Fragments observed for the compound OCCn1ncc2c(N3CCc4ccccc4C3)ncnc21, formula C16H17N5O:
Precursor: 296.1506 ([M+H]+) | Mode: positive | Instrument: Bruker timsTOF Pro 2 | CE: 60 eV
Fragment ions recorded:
**S, >30%** 91.054 [C7H7+],115.055 [C9H7+],119.036 [C5H3N4+],148.062 [C6H6N5+]
**M, 5-30%** 93.045,117.069 [C9H9+],174.078 [C8H8N5+],192.089 [C8H10N5O+]
Collision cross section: 170.0
